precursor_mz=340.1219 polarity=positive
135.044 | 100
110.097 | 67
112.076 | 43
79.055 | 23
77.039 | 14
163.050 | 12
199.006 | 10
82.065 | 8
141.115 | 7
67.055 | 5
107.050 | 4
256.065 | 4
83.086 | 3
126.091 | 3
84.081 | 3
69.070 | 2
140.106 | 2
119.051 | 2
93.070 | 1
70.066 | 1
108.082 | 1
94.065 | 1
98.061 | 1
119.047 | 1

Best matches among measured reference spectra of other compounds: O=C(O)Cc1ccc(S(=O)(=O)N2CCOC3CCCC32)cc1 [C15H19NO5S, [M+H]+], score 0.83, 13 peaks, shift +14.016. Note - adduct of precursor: [M+H]+. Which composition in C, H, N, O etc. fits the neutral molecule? C16H21NO5S. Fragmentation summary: 199.006 C8H7O4S+, 141.115 C8H15NO+, 135.044 C8H7O2+, 112.076 C6H10NO+, 110.097 C7H12N+, 82.065 C5H8N+, 79.055 C6H7+, 77.039 C6H5+. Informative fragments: 77.039 = phenyl. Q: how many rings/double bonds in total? 7. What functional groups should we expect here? carboxylic acid, sulfonamide, benzene ring, morpholine. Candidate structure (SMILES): Cc1ccc(S(=O)(=O)N2CC3(CCC3)OCC2C)cc1C(=O)O. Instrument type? Bruker timsTOF Pro 2. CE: 40 eV. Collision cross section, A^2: 174.3.
